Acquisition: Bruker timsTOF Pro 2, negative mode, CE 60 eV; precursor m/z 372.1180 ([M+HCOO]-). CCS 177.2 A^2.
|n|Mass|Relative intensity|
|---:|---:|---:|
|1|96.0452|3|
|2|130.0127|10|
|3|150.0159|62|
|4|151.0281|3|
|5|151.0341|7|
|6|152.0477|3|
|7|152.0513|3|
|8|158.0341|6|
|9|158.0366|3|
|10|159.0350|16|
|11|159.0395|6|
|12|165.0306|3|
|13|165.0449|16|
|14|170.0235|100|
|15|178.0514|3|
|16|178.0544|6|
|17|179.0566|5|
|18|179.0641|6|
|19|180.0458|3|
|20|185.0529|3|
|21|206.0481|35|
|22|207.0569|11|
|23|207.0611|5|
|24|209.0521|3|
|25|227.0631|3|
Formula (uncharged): C15H16F3N3O2. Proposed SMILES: N#Cc1ccc(N2CCCC(O)(CC(N)=O)C2)c(C(F)(F)F)c1.
